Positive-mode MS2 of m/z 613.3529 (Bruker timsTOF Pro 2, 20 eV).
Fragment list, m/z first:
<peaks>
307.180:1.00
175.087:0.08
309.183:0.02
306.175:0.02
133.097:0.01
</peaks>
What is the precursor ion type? [2M+H]+
Neutral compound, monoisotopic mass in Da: 306.1732
Provide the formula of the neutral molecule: C20H22N2O
SMILES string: CCC(NC(=O)Cc1c[nH]c2ccccc12)c1ccc(C)cc1
